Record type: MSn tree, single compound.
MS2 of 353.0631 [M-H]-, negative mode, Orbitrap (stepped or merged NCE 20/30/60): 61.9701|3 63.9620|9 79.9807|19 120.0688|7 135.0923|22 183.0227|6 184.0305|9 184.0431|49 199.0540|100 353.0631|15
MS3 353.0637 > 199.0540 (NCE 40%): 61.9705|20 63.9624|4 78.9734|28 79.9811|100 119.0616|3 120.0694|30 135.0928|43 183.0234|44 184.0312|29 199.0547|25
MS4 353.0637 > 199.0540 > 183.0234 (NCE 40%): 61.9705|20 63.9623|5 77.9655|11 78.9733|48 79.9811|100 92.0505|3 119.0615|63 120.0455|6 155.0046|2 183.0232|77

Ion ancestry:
C15H17N2O4S2- -(C7H6O2S)-> C8H11N2O2S- -(CH4)-> C7H7N2O2S-
Formula	C15H18N2O4S2
Smiles	CN(C)c1cccc(S(=O)(=O)NC(CC(=O)O)c2cccs2)c1
Name	3-[3-(dimethylamino)benzenesulfonamido]-3-(thiophen-2-yl)propanoic acid
